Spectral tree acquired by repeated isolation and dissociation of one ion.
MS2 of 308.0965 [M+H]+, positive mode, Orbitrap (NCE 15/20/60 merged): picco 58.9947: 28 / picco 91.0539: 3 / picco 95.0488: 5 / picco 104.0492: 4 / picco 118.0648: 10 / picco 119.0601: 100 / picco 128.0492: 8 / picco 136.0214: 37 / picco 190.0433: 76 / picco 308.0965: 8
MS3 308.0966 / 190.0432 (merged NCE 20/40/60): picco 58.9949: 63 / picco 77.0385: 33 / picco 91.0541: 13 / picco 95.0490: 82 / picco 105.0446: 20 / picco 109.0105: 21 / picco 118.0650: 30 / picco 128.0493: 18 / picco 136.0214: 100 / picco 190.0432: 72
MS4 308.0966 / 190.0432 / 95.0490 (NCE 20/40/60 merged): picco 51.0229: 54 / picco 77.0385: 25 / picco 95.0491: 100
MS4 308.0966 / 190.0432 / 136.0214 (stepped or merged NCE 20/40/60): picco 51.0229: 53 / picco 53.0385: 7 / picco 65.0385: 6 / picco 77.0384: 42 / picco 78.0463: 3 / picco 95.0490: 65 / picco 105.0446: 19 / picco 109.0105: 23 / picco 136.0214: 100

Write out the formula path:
C16H14N5S+, minus C7H6N2 gives C9H8N3S+, minus C2H2N2 gives C7H6NS+
Give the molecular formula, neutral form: C16H13N5S. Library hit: 5-(1H-benzimidazol-1-ylmethyl)-N-phenyl-1,3,4-thiadiazol-2-amine. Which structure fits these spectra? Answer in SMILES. c1(Nc2ccccc2)nnc(Cn2cnc3ccccc32)s1.
